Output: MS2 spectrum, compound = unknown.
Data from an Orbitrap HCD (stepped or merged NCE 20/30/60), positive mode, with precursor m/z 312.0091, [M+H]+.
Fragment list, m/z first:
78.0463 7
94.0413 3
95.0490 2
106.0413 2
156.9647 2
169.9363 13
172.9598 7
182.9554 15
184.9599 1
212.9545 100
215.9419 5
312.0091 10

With [M+H]+ as the ion type, we get M = 312.0091 - 1.0073 = 311.0018.
The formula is C10H10BrN5O2 (+0.1 ppm, RDBE 8).
Given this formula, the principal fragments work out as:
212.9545 C8H6BrO2+, loss of C2H5N5
172.9598 C6H6BrO+, loss of C4H5N5O
169.9363 C6H3BrO+, loss of C4H8N5O
78.0463 C6H6+, loss of C4H5BrN5O2
Solution: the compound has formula C10H10BrN5O2 and SMILES COc1ccc(Br)cc1C(=O)Nc1nnn(C)n1.
